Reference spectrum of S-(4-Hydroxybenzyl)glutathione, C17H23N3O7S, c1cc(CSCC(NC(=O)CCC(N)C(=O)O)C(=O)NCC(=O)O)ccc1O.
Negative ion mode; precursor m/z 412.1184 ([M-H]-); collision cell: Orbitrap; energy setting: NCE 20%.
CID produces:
128.0355:2[C5H6NO3-] 143.0464:2[C5H7N2O3-] 254.0783:4[C10H12N3O5-] 272.0888:11[C10H14N3O6-] 288.0660:6[C10H14N3O5S-] 306.0765:100[C10H16N3O6S-] 412.1180:6[C17H22N3O7S-]
